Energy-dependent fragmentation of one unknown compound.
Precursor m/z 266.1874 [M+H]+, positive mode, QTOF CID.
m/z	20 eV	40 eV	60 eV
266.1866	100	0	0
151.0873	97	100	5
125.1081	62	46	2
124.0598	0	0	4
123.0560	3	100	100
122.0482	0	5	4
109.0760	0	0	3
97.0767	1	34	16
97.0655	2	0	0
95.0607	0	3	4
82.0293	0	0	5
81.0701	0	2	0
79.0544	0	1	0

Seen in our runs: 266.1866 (C14H24N3O2+) tops the low-energy scan, 123.0560 (C6H7N2O+) tops the high-energy scan.
Which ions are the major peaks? 151.0873 C8H11N2O+, 125.1081 C7H13N2+, 123.0560 C6H7N2O+, 97.0767 C5H9N2+. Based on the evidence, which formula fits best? C14H23N3O2. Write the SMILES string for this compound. CCn1nc(C)c(C(=O)NCC2CCCOC2)c1C. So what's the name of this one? 1-ethyl-3,5-dimethyl-N-[(oxan-3-yl)methyl]-1H-pyrazole-4-carboxamide.
